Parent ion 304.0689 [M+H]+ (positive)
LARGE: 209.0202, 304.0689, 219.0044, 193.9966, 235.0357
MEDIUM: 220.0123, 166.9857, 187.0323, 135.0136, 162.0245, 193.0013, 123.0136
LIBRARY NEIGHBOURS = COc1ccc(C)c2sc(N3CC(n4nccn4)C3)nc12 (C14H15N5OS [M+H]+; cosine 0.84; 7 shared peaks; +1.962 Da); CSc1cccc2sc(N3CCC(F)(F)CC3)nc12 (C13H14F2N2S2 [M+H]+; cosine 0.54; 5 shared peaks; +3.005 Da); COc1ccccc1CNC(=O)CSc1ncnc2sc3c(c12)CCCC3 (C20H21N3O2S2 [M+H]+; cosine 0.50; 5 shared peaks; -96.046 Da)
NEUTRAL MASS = 303.0612
FORMULA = C13H13N5S2
PRECURSOR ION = C13H14N5S2+
FRAGMENTS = 235.0357 C11H11N2S2+, 220.0123 C10H8N2S2+, 219.0044 C10H7N2S2+, 209.0202 C9H9N2S2+, 193.9966 C8H6N2S2+, 187.0323 C10H7N2S+, 166.9857 C7H5NS2+, 135.0136 C7H5NS+
GROUPS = thioether; benzene ring; thiazole
SMILES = CSc1cccc2sc(N3CC(n4nccn4)C3)nc12
INSTRUMENT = Orbitrap ID-X, MSn scans merged into one pseudo-MS2
COLLISION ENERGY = stepped or merged NCE 20/40/45/60
